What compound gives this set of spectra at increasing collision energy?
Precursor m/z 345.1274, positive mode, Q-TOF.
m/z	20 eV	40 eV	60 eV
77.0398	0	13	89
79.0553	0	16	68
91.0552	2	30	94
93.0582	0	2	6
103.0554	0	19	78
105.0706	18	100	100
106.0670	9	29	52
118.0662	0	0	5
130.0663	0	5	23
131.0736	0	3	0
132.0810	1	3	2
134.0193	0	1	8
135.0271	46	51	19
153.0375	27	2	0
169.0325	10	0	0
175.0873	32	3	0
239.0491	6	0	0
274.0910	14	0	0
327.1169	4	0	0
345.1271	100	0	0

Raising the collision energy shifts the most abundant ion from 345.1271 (C18H21N2O3S+) to 105.0706 (C8H9+).
Note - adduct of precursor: [M+H]+. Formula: C18H20N2O3S. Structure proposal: CCc1ccccc1S(=O)(=O)NC1CCN(c2ccccc2)C1=O.
